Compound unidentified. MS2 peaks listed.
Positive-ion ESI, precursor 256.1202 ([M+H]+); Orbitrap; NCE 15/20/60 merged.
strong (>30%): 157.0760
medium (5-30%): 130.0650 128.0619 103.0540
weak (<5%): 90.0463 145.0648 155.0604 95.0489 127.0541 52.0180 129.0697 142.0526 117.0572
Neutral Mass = 255.1120
Precursor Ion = C13H14N5O+
Fragments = 157.0760 C10H9N2+, 90.0463 C7H6+
Formula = C13H13N5O
Rdbe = 10
Groups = alcohol; benzene ring; pyrazole
Smiles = n1nn(Cc2ccc(-n3cccn3)cc2)cc1CO
